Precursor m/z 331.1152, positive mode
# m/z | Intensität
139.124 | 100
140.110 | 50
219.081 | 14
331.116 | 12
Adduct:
[M+H]+
Elemental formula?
C14H22N2O3S2
What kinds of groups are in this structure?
lactam; sulfonamide; thiophene
SMILES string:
CCc1ccc(S(=O)(=O)NCCN2CCCCCC2=O)s1
Instrument:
Bruker timsTOF Pro 2
CE:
20 eV
CCS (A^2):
175.1
